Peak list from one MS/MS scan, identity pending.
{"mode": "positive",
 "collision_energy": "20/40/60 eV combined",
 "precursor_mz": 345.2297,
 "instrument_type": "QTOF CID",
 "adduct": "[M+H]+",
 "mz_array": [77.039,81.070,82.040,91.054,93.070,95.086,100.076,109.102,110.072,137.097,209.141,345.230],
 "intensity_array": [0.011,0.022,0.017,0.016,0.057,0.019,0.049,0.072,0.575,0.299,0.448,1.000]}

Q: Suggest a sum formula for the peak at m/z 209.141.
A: C10H17N4O+
Q: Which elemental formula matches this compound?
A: C19H28N4O2
Q: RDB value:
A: 8
Q: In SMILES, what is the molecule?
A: COC1CC(c2nnc3n2CCC3)N(C(=O)C=C2CCC(C)CC2)C1
